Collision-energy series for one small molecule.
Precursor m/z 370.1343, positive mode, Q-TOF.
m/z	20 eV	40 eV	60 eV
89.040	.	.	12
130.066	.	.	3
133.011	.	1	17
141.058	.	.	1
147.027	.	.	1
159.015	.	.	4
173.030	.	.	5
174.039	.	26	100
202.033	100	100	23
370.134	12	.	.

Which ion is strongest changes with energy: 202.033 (C11H8NOS+) at the low end, 174.039 (C10H8NS+) at the high end.
- In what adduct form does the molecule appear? [M+H]+
- Deduce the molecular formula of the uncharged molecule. C18H19N5O2S
- Structure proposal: Cc1nc(-c2ccc(C(=O)N3CCCCC3c3nc(=O)[nH][nH]3)cc2)cs1
